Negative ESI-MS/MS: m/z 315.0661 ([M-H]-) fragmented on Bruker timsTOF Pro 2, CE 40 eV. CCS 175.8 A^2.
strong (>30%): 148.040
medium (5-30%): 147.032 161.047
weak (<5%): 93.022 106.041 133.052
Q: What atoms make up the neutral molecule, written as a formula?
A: C15H13ClN4O2
Q: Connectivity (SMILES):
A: Cc1noc2ncnc(NCc3cc(Cl)cc4c3OCC4)c12
